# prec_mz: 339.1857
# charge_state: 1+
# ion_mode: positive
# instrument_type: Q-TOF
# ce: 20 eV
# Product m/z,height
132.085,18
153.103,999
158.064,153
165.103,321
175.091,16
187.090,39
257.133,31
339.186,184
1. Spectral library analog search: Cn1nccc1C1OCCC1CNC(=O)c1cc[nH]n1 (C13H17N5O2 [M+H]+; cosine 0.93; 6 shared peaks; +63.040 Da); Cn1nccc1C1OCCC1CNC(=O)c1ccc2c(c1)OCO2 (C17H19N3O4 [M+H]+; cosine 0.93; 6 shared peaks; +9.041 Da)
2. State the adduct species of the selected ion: [M+H]+
3. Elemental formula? C16H26N4O2S
4. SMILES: CSC1CCN(C(=O)NCC2CCOC2c2ccnn2C)CC1
